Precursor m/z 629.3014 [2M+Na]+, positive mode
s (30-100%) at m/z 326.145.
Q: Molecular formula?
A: C14H20F3N3O
Q: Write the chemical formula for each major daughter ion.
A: 326.145 C14H20F3N3NaO+
Q: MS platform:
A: Bruker timsTOF Pro 2
Q: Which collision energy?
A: 40 eV
Q: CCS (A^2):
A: 243.6
